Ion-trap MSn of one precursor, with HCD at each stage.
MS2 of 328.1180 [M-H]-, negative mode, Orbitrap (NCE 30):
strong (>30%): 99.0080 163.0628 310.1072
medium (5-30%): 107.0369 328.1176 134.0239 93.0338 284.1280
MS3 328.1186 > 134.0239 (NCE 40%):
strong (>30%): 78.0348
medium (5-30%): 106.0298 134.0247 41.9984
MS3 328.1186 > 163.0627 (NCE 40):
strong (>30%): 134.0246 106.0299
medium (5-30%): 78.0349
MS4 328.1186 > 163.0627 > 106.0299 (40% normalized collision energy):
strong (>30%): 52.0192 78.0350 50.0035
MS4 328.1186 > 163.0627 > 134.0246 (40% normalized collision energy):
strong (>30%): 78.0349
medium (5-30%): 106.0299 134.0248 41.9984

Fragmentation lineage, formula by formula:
C18H18NO5- -(C11H14O3)-> C7H4NO2-
C18H18NO5- -(C9H9O3)-> C9H9NO2- -(C3H5O)-> C6H4NO-
C18H18NO5- -(C9H9O3)-> C9H9NO2- -(C2H5)-> C7H4NO2-
formula	C18H19NO5
name	4-oxo-4-[4-(2-phenoxyethoxy)anilino]butanoic acid
smiles	O=C(O)CCC(=O)Nc1ccc(OCCOc2ccccc2)cc1
